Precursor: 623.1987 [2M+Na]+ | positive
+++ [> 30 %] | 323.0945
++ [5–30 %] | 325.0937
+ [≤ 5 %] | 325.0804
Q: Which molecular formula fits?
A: C15H16N4OS
Q: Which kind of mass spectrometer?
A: Bruker timsTOF Pro 2
Q: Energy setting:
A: 20 eV
Q: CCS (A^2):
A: 251.5
